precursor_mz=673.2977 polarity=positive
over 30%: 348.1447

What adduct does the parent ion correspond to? [2M+Na]+
Monoisotopic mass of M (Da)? 325.1539
Which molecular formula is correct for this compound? C17H19N5O2
Any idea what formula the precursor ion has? C34H38N10NaO4+
Which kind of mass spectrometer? Bruker timsTOF Pro 2
Energy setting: 60 eV
Collision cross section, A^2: 259.2
